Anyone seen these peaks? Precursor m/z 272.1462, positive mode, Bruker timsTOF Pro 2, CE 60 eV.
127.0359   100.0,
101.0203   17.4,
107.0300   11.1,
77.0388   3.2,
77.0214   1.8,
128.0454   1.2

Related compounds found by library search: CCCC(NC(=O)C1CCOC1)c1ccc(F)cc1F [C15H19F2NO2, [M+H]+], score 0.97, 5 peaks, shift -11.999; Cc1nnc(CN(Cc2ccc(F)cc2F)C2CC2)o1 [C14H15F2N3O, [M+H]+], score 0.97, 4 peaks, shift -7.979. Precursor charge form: [M+H]+. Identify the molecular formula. C14H19F2NO2. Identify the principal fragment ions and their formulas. 127.0359 C7H5F2+; 77.0388 C6H5+. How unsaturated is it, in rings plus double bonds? 5. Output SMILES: CC(CCc1ccc(F)c(F)c1)NC(=O)C(C)(C)O.
